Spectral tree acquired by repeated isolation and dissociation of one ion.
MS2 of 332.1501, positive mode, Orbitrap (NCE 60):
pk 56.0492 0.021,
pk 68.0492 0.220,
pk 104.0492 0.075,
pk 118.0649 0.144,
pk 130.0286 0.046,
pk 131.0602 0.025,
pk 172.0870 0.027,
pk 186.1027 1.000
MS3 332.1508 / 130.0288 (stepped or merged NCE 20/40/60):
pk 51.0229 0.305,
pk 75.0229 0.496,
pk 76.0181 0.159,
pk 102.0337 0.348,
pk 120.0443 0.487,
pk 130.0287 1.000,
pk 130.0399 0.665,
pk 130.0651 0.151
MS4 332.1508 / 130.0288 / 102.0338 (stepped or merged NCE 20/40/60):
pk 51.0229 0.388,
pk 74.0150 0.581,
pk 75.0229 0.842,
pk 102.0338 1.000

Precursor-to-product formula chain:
C19H18N5O+, minus C11H14N4 gives C8H4NO+, minus CO gives C7H4N+
How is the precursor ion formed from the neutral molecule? [M+H]+. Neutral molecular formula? C19H17N5O. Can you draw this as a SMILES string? Cn1c(CCNC(=O)c2cccc(C#N)c2)nnc1-c1ccccc1.
